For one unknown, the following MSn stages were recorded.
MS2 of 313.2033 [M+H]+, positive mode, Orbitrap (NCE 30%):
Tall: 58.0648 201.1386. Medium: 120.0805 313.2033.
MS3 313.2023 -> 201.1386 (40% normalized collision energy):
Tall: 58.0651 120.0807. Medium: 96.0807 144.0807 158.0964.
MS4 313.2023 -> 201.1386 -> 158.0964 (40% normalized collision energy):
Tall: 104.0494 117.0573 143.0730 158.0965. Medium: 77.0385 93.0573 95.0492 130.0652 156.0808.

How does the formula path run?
C18H25N4O+ -(C5H8N2O)-> C13H17N2+ -(C2H5N)-> C11H12N+
FORMULA: C18H24N4O
SMILES: CC(C)c1noc(CN2CC3CN(c4ccccc4)CC3C2)n1
